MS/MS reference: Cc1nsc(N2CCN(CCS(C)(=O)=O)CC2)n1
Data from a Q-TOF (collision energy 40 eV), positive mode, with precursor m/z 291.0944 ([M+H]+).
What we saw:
(80.049 128) (C5H6N+)
(82.065 498) (C5H8N+)
(97.076 171) (C5H9N2+)
(101.017 252) (C3H5N2S+)
(116.028 309) (C3H6N3S+)
(127.033 385) (C5H7N2S+)
(129.036 128)
(142.044 999) (C5H8N3S+)
(150.059 250) (C5H12NO2S+)
(168.059 441) (C7H10N3S+)
(197.086 686) (C8H13N4S+)
(291.095 120) (C10H19N4O2S2+)
CCS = 154.9
